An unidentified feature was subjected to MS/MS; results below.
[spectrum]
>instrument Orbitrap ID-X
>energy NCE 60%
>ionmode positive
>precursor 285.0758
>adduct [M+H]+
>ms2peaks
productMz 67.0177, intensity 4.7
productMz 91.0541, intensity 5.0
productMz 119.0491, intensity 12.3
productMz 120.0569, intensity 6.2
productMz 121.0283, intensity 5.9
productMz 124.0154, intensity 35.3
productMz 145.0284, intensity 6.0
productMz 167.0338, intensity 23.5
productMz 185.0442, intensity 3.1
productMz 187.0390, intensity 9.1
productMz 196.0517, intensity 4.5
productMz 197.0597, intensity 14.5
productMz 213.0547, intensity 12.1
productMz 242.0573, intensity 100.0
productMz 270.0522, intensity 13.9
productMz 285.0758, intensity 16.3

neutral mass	284.0685
neutral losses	CH3 (a methyl radical) to 270.0522
formula	C16H12O5
class	Flavonoids / O-methylated flavonoids
np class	Shikimates and Phenylpropanoids > Flavonoids
smiles	COc1cc(O)c2c(=O)cc(-c3ccc(O)cc3)oc2c1
name	Genkwanin
reported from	Salvia rosmarinus, Daphne genkwa, Salvia yosgadensis, among others
